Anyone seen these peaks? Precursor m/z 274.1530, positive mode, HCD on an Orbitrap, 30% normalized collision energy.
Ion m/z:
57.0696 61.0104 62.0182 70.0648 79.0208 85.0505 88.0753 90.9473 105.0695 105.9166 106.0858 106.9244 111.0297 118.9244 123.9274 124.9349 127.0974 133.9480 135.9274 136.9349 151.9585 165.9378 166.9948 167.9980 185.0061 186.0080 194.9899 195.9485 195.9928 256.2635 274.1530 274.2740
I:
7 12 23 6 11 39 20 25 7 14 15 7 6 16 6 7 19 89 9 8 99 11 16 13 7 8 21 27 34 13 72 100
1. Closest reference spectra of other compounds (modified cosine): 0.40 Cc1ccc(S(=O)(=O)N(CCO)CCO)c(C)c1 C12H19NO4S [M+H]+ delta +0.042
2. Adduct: [M+Na]+
3. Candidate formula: C13H21N3O2
